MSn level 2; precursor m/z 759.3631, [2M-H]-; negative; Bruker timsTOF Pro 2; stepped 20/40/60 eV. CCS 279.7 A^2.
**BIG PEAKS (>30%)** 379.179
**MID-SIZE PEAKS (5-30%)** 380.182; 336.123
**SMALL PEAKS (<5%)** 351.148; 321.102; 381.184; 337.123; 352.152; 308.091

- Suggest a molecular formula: C21H24N4O3
- Identify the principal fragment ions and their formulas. 379.179 C21H23N4O3-, 351.148 C19H19N4O3-
- Write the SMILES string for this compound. COc1cc(C(=O)Nc2ccc3nnc(C4CCC4)n3c2)ccc1OC(C)C
